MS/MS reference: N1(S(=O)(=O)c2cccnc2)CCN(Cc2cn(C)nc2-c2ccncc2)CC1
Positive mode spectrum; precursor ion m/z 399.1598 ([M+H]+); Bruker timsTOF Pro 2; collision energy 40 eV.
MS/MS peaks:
strong (>30%): 172.087
medium (5-30%): 157.067 174.103
weak (<5%): 80.050 119.061 131.062 133.076 145.076 147.092 155.061
CCS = 189.7
